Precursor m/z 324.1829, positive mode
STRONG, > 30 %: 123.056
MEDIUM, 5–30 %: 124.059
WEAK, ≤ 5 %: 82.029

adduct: [M+H]+
candidate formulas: C17H26ClN3O (-2.5 ppm), C18H21N5O (+3.1 ppm), C14H29NO5S (-3.2 ppm), C16H31Cl2NO (-8.2 ppm), C12H26ClN5O3 (+9.9 ppm); 21 CHNOPSFCl formulas within 10 ppm
formula: C18H21N5O
fragments: 123.056 C6H7N2O+
smiles: Cc1nn(C)cc1C(=O)Nc1nc2ccccc2n1C1CCCC1
instrument: Bruker timsTOF Pro 2
collision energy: 60 eV
ccs: 177.1
